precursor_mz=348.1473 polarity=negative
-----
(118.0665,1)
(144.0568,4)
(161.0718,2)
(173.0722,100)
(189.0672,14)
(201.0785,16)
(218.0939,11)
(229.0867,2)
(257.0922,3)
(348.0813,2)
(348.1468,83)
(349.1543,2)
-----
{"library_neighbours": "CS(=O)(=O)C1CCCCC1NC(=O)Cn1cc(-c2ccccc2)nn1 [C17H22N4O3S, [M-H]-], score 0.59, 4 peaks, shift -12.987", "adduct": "[M-H]-", "formula": "C19H19N5O2", "smiles": "NC(=O)C(Cc1ccccc1)NC(=O)Cn1cc(-c2ccccc2)nn1", "instrument": "Bruker timsTOF Pro 2", "collision_energy": "20 eV", "ccs": "186.9"}
